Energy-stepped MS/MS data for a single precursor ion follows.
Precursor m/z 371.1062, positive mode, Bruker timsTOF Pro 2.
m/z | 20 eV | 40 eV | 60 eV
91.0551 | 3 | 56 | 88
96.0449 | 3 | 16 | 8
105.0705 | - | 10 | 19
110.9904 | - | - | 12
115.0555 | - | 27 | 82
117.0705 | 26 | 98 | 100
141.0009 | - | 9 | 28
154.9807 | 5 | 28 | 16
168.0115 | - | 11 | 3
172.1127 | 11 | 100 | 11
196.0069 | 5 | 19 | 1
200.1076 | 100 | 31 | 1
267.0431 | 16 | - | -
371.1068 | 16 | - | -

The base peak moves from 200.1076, C13H14NO+, at the lowest energy to 117.0705, C9H9+, at the highest.
Adduct: [M+H]+
Fragments: 267.0431 C11H11N2O4S+, 200.1076 C13H14NO+, 196.0069 C8H6NO3S+, 172.1127 C12H14N+, 168.0115 C7H6NO2S+, 154.9807 C6H3O3S+, 141.0009 C6H5O2S+, 117.0705 C9H9+
Formula: C19H18N2O4S
Smiles: O=C(O)c1ccc(C(=O)NC2CC(=O)N(C3CC3c3ccccc3)C2)s1
